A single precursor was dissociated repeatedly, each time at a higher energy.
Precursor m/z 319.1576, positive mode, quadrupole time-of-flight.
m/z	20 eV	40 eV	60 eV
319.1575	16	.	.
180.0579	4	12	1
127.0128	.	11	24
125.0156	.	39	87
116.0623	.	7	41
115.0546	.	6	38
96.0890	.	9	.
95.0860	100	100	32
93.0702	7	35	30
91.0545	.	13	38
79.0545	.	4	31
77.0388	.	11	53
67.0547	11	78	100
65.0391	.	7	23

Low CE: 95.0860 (C7H11+) most intense. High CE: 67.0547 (C5H7+) most intense.
What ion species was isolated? [M+H]+. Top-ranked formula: C18H23ClN2O. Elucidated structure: O=C(CNC1(c2cccc(Cl)c2)CC1)NC(C1CC1)C1CC1.
